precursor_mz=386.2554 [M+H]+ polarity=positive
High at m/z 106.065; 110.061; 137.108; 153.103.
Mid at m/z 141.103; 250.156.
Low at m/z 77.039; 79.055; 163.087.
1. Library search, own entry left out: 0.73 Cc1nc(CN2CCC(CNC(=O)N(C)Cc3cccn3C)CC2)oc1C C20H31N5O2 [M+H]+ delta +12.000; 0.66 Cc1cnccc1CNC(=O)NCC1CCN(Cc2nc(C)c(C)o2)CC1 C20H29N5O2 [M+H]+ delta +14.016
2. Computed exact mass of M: 385.2478
3. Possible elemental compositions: C21H31N5O2 (+0.9 ppm), C18H32FN5O3 (-2.1 ppm), C17H37ClFN3O3 (-6.8 ppm), C14H36N5O5P (+7.1 ppm), C21H36FNO2S (+7.9 ppm); 30 CHNOPSFCl formulas within 10 ppm
4. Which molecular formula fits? C21H31N5O2
5. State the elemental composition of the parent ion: C21H32N5O2+
6. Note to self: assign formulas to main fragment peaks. 250.156 C13H20N3O2+, 153.103 C8H13N2O+, 137.108 C8H13N2+, 110.061 C6H8NO+, 106.065 C7H8N+
7. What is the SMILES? Cc1ccc(CN(C)C(=O)NCC2CCN(Cc3nc(C)c(C)o3)CC2)nc1
8. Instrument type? Bruker timsTOF Pro 2
9. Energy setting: 40 eV
10. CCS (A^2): 198.5
